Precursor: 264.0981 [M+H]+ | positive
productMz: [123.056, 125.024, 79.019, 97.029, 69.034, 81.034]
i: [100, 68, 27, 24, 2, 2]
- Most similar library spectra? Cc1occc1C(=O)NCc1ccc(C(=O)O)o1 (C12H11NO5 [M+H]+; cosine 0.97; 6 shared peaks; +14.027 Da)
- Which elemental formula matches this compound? C12H13N3O4
- Structure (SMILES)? Cc1cc(C(=O)NCc2ccc(C(=O)O)o2)nn1C
- Instrument: Bruker timsTOF Pro 2
- Collision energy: 40 eV
- CCS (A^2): 154.7
